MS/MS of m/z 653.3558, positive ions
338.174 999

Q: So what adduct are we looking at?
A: [2M+Na]+
Q: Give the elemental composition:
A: C19H25NO3
Q: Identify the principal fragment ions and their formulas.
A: 338.174 C19H25NNaO3+
Q: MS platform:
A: Bruker timsTOF Pro 2
Q: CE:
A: 40 eV
Q: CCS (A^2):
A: 255.3
